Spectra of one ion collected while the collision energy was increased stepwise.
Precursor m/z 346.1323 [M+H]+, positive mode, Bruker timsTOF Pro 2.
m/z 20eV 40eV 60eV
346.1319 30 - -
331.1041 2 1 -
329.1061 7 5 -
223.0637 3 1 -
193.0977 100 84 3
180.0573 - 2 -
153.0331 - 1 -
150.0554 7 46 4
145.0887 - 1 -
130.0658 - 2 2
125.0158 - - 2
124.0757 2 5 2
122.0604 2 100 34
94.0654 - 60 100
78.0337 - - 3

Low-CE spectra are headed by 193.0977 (C10H13N2O2+); high-CE spectra are headed by 94.0654 (C6H8N+).
Formula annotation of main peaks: 193.0977 C10H13N2O2+; 150.0554 C8H8NO2+; 122.0604 C7H8NO+; 94.0654 C6H8N+. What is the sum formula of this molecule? C18H20ClN3O2. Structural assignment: Cc1nc(C2CC2)oc1C(=O)N1CCNCC1c1cccc(Cl)c1.
